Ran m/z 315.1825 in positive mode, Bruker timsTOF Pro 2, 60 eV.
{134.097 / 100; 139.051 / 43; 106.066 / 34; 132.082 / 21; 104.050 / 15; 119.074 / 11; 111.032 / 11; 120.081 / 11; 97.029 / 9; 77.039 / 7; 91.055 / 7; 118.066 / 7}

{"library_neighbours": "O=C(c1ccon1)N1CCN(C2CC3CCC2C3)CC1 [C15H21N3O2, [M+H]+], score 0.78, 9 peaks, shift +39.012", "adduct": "[M+H]+", "neutral_mass": "314.1743", "formula": "C17H22N4O2", "precursor_ion": "C17H23N4O2+", "fragments": "139.051 C6H7N2O2+; 134.097 C9H12N+; 132.082 C9H10N+; 120.081 C8H10N+; 119.074 C8H9N+; 106.066 C7H8N+; 104.050 C7H6N+; 77.039 C6H5+", "diagnostic_ions": "77.039 = phenyl", "rdbe": "9", "groups": "carboxylic acid, tertiary amine, aniline nitrogen, benzene ring, piperazine, pyrazole", "smiles": "CC1CN(Cc2cc(C(=O)O)nn2C)CCN1c1ccccc1"}
